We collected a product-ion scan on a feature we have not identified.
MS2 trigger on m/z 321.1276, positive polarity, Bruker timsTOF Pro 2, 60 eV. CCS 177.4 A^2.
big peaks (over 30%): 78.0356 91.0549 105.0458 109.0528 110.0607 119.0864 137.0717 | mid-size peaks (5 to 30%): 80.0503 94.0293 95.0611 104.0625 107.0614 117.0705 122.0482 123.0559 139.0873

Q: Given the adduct [M+H]+, what is the neutral mass? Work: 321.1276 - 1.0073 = 320.1203 Da.
56 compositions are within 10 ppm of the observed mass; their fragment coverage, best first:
C9H20N8OS2 +0.5 ppm, 100%
C11H15F3N6O2 -1.7 ppm, 100%
C14H14F2N6O +1.9 ppm, 100%
C16H20N2O3S +2.7 ppm, 100%
Product-ion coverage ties C16H20N2O3S with C9H20N8OS2; formula assigned as C16H20N2O3S (+2.7 ppm, RDBE 8).
How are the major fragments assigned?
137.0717 C7H9N2O+, loss of C9H12O2S
123.0559 C6H7N2O+, loss of C10H14O2S
119.0864 C9H11+, loss of C7H10N2O3S
110.0607 C6H8NO+, loss of C10H13NO2S
109.0528 C6H7NO+, loss of C10H14NO2S
105.0458 C6H5N2+, loss of C10H16O3S
94.0293 C5H4NO+, loss of C11H17NO2S
91.0549 C7H7+, loss of C9H14N2O3S; benzyl/tropylium
80.0503 C5H6N+, loss of C11H15NO3S
For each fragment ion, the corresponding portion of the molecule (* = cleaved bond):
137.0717 *NCc1ccnc(OC)c1
123.0559 *NCc1ccnc(O*)c1
119.0864 *Cc1ccc(C)c(C)c1
110.0607 *c1ccnc(OC)c1
Everything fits COc1cc(CNS(=O)(=O)Cc2ccc(C)c(C)c2)ccn1, a C16H20N2O3S molecule.
